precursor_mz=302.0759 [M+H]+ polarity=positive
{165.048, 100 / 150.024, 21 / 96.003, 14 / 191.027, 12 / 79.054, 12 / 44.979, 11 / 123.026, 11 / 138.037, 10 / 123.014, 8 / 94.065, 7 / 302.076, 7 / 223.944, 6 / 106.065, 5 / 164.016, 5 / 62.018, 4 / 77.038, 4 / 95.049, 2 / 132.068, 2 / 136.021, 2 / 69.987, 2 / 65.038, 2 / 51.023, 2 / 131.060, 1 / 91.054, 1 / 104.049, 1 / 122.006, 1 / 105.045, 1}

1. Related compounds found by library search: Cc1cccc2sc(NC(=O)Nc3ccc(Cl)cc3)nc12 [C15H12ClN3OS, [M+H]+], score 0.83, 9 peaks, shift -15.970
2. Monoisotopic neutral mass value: 301.0685
3. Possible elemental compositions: C15H12FN3OS (+0.4 ppm), C7H14ClF2N7S (-0.6 ppm), C8H20N3O3PS2 (+0.8 ppm), C14H11N3O5 (-4.1 ppm); 21 CHNOPSFCl formulas within 5 ppm
4. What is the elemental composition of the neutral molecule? C15H12FN3OS
5. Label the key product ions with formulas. 191.027 C9H7N2OS+, 165.048 C8H9N2S+, 150.024 C7H6N2S+, 94.065 C6H8N+, 79.054 C6H7+, 77.038 C6H5+
6. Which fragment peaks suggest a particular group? 77.038 = phenyl
7. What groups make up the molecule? urea; benzene ring; thiazole; aryl fluoride
8. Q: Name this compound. 1-(4-fluorophenyl)-3-(6-methyl-1,3-benzothiazol-2-yl)urea
9. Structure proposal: Cc1ccc2nc(NC(=O)Nc3ccc(F)cc3)sc2c1
10. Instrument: Orbitrap ID-X, MSn scans merged into one pseudo-MS2
11. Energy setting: merged NCE 20/30/40/60
